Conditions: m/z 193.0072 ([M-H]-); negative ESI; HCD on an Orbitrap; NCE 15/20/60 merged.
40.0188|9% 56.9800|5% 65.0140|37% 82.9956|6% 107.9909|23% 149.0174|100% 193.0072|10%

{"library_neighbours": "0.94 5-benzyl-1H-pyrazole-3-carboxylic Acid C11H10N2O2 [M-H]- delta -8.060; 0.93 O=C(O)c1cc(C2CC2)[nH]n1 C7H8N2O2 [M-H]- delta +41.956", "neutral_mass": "194.0150", "candidate_formulas": "C6H8FO4P (+0.3 ppm), C7H8ClFO3 (-0.6 ppm), C8H6N2O2S (-2.7 ppm), C5H4F2N2O4 (+2.9 ppm)", "formula": "C8H6N2O2S", "fragments": "149.0174 C7H5N2S-; 82.9956 C4H3S-; 65.0140 C3HN2-", "smiles": "O=C(O)c1cc(-c2cccs2)[nH]n1"}
